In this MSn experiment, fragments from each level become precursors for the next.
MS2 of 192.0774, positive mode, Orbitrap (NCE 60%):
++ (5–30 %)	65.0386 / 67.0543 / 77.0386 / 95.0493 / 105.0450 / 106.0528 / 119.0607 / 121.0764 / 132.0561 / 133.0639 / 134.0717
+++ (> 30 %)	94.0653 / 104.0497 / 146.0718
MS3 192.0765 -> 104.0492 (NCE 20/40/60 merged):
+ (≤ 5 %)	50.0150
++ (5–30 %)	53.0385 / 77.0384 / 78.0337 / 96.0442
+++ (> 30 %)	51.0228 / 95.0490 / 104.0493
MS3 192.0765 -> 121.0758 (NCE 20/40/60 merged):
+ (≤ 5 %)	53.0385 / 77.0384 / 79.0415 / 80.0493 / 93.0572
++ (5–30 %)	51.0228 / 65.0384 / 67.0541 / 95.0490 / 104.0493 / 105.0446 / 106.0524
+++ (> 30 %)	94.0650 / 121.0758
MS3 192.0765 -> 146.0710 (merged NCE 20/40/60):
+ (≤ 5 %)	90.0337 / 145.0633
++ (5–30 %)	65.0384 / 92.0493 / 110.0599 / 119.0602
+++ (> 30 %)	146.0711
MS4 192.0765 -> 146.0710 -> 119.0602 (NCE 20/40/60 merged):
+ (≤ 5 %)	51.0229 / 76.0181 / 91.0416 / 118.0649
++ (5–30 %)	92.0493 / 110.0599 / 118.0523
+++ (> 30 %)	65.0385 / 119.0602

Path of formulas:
C9H10N3O2+ -(CH2O2)-> C8H8N3+ -(CHN)-> C7H7N2+
- Which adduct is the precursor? [M+H]+
- Suggest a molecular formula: C9H9N3O2
- In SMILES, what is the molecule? Cc1cnc2nn(CC(=O)O)cc2c1
